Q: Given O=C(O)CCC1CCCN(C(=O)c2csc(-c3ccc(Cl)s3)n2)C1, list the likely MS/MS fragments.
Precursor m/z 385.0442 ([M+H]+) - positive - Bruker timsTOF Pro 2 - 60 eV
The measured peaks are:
# HIGH, 30-100%
155.9672
# MID, 5-30%
199.9397 [C7H3ClNS2+],227.9350 [C8H3ClNOS2+]
# LOW, 0-5%
142.9594,164.9706 [C7H3NS2+],172.9288
CCS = 184.9
